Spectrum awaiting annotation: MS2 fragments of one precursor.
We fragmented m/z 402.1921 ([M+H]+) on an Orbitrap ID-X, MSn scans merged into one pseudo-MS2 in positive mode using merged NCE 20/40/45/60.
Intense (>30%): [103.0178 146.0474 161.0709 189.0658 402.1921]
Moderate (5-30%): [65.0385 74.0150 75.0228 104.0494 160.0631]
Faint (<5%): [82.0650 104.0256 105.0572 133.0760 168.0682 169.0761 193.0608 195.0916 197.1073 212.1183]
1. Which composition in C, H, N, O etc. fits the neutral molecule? C23H23N5O2
2. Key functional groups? amide, benzene ring, pyridine, piperidine, pyrazole
3. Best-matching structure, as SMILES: Cn1c(=O)c2ccc(C(=O)N3CCC(c4ccc5cccnc5n4)CC3)cc2n1C
